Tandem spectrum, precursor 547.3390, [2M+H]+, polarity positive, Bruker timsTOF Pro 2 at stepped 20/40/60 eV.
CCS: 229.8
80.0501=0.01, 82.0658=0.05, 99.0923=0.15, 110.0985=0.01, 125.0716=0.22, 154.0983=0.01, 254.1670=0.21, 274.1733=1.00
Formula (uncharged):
C13H21F2N3O
Assigned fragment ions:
99.0923 C5H11N2+, 82.0658 C5H8N+
What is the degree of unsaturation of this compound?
4
Output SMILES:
O=C(NCCC1CCCC1(F)F)N1CC2CC1CN2
State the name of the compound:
(1S,4S)-N-[2-(2,2-difluorocyclopentyl)ethyl]-2,5-diazabicyclo[2.2.1]heptane-2-carboxamide
